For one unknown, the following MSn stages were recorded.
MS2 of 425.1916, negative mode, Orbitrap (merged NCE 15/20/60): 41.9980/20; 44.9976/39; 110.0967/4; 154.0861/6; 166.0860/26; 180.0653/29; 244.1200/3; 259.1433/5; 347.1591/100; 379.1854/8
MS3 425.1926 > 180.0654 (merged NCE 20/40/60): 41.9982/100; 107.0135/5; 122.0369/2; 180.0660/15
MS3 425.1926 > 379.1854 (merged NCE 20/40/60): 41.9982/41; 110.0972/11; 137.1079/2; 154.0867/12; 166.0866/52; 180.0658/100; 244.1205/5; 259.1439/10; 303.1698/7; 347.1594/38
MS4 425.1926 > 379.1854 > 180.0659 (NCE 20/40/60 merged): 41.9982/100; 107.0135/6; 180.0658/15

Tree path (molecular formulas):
C20H29N2O8- -(C11H19NO5)-> C9H10NO3-
C20H29N2O8- -(CH2O2)-> C19H27N2O6- -(C10H17NO3)-> C9H10NO3-
Question: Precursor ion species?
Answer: [M+HCOO]-
Question: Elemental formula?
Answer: C19H28N2O6
Question: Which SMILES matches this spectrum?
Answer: COC(=O)C(CC(C)C)NC(=O)CCNC(=O)c1ccc(OC)c(OC)c1
